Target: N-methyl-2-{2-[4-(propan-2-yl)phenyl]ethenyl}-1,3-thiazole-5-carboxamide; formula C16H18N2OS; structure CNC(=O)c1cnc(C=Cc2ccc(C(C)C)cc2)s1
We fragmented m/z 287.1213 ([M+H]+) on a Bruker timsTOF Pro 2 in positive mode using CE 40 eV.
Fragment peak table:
| m/z | rel. int. | ion |
|---|---|---|
| 271.091 | 41 | C15H15N2OS+ |
| 245.075 | 17 | C13H13N2OS+ |
| 230.101 | 12 | C14H16NS+ |
| 215.076 | 24 | C13H13NS+ |
| 214.069 | 43 | C13H12NS+ |
| 188.054 | 100 | C11H10NS+ |
| 186.038 | 34 | C11H8NS+ |
| 173.030 | 17 |  |
Ion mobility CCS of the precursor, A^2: 176.4
